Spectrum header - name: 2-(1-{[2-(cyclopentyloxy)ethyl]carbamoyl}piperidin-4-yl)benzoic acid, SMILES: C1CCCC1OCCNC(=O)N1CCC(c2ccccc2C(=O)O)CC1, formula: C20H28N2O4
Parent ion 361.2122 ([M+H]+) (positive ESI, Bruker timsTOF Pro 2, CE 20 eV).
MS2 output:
strong (>30%): 232.098 275.140 293.150 361.213
medium (5-30%): 171.081 188.108 206.119 276.136
weak (<5%): 159.081 189.091 214.088
